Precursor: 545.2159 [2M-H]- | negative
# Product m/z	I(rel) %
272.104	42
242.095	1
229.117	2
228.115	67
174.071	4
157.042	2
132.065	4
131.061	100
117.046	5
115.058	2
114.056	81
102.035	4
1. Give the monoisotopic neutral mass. 273.1113
2. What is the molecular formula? C14H15N3O3
3. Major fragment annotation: 272.104 C14H14N3O3-, 228.115 C13H14N3O-, 131.061 C8H7N2-, 117.046 C7H5N2-, 114.056 C5H8NO2-
4. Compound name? 1-[2-(1H-indazol-1-yl)acetyl]pyrrolidine-3-carboxylic acid
5. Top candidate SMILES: O=C(O)C1CCN(C(=O)Cn2ncc3ccccc32)C1
6. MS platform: Bruker timsTOF Pro 2
7. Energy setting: 60 eV
8. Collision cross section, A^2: 224.1
